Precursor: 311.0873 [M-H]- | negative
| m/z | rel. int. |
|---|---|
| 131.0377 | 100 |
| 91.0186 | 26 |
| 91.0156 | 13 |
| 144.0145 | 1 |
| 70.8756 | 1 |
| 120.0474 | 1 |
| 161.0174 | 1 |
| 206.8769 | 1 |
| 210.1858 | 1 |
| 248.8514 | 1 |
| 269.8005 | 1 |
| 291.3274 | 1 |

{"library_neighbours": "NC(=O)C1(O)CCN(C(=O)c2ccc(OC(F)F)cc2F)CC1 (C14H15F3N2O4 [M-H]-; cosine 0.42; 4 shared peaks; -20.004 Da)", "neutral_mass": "312.0944", "formula": "C14H17FN2O3S", "fragments": "131.0377 C8H5NO-", "rdbe": "7", "groups": "amide, sulfonamide, benzene ring, piperidine, aryl fluoride", "smiles": "CC(=O)Nc1cc(S(=O)(=O)N2CCCC3CC32)ccc1F", "instrument": "Bruker timsTOF Pro 2", "collision_energy": "60 eV", "ccs": "176.2"}
